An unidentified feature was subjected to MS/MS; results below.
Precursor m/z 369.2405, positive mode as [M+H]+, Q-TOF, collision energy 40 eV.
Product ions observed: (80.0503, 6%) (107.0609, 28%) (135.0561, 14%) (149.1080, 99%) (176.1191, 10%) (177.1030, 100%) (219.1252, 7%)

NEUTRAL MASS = 368.2325
FORMULA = C20H28N6O
SMILES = CCCn1ncc(C(=O)NC2CCCN(c3ccc(C)nn3)C2)c1C1CC1
NAME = 5-cyclopropyl-N-[1-(6-methylpyridazin-3-yl)piperidin-3-yl]-1-propyl-1H-pyrazole-4-carboxamide
